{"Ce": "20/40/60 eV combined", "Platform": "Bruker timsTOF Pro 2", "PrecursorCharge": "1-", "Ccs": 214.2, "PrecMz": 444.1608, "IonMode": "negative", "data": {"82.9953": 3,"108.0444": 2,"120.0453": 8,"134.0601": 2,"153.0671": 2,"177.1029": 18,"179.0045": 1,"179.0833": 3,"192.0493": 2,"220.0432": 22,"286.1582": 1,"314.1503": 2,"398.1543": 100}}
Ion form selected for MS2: [M+HCOO]-. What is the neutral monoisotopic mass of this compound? 399.1617. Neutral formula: C21H25N3O3S. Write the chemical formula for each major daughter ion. 398.1543 C21H24N3O3S-, 220.0432 C11H10NO2S-, 177.1029 C10H13N2O-, 120.0453 C7H6NO-, 82.9953 C4H3S-. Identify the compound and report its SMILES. O=C(C1CCCCN1C(=O)c1cccs1)N1CCN(c2cccc(O)c2)CC1. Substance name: 3-{4-[1-(thiophene-2-carbonyl)piperidine-2-carbonyl]piperazin-1-yl}phenol.
